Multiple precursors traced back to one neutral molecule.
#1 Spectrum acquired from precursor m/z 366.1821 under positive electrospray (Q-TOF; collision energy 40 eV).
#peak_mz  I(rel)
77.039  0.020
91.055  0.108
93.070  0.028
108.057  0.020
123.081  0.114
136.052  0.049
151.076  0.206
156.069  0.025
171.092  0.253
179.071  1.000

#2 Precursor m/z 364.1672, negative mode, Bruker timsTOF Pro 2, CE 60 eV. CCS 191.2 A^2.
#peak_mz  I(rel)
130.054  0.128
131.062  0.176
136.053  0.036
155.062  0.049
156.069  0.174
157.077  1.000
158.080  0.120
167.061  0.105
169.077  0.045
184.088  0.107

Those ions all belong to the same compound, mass 365.1748 from 366.1821 as [M+H]+; 365.1745 from 364.1672 as [M-H]-.
Which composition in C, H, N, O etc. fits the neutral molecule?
C21H23N3O3
Main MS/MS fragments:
from the [M+H]+ precursor, 179.071 C10H11O3+, 171.092 C11H11N2+, 151.076 C9H11O2+, 123.081 C8H11O+, 91.055 C7H7+
Annotated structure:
COc1cc(C(=O)N2CCCC2c2nc3ccccc3[nH]2)cc(OC)c1C
